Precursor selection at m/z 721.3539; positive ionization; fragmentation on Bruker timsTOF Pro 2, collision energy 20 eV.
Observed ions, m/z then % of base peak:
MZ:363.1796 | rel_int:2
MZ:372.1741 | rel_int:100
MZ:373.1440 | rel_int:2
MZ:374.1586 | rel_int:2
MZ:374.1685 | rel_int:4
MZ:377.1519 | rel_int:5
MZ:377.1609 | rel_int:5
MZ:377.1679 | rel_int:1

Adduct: [2M+Na]+
Neutral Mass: 349.1824
Formula: C18H27N3O2S
Precursor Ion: C36H54N6NaO4S2+
